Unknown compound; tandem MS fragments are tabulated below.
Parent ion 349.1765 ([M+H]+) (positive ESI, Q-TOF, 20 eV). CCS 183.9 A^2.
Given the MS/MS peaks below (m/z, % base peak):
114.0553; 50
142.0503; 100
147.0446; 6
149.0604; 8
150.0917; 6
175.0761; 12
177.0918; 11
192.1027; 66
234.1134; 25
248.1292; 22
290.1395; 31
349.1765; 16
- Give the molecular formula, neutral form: C18H24N2O5
- Predicted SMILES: CCOc1ccccc1C(CC(=O)N1CCC(C(=O)O)C1)NC(C)=O
